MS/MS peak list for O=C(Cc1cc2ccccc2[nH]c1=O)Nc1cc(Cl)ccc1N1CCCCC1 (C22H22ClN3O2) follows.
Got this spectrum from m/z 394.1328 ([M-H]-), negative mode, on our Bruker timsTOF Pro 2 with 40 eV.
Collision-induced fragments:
LARGE (over 30%): 158.061 [C10H8NO-] 184.041 [C11H6NO2-]
MEDIUM (5 to 30%): 209.085 [C11H14ClN2-]
Ion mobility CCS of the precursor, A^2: 204.9
